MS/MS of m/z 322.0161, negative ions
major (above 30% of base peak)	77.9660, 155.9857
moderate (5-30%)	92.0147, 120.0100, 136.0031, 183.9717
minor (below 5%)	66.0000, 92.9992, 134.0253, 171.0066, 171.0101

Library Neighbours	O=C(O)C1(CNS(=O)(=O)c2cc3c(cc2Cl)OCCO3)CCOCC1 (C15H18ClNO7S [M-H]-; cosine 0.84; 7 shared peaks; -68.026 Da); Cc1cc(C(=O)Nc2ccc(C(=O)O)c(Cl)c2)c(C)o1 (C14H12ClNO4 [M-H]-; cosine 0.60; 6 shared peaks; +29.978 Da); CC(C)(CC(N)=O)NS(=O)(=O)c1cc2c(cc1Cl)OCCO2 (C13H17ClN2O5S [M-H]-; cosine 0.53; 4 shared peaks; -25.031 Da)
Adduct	[M-H]-
Candidate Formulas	C11H14ClNO6S (+1.1 ppm), C10H9ClF3N5S (+4.5 ppm), C7H13ClF3N5S2 (-6.0 ppm), C10H11FNO8P (+8.5 ppm), C8H9F4NO8 (-9.5 ppm); 89 CHNOPSFCl formulas within 10 ppm
Formula	C11H14ClNO6S
Groups	carboxylic acid, methoxy, sulfonamide, benzene ring, aryl chloride
Smiles	COc1cc(Cl)c(S(=O)(=O)NCCC(=O)O)cc1OC
Name	3-(2-chloro-4,5-dimethoxybenzenesulfonamido)propanoic acid
Instrument	Bruker timsTOF Pro 2
Collision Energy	60 eV
Ccs	165.5
